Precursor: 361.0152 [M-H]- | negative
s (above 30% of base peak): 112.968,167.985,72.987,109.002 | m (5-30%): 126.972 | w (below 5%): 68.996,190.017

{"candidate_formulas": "C13H10ClF3N4OS (+2.4 ppm), C10H9Cl2FN8O2 (+4.2 ppm), C14H13F2O5PS (+9.8 ppm); 178 CHNOPSFCl formulas within 10 ppm", "formula": "C13H10ClF3N4OS", "precursor_ion": "C13H9ClF3N4OS-", "fragments": "167.985 C3HF3N3S-; 68.996 CF3-", "rdbe": "9", "smiles": "O=C(Nc1nnc(C(F)(F)F)s1)NC1CCc2cc(Cl)ccc21", "instrument": "Bruker timsTOF Pro 2", "collision_energy": "60 eV", "ccs": "179.5"}
